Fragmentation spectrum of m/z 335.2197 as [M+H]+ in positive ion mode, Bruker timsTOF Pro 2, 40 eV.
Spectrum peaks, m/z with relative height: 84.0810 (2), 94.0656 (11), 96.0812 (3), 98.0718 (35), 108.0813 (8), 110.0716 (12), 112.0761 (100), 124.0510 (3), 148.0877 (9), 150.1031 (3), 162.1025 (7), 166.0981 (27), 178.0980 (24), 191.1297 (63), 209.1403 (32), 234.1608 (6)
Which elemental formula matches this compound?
C16H26N6O2
Compound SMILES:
CC(C)Cc1noc(CN2CCCC(O)(Cc3nncn3C)C2)n1
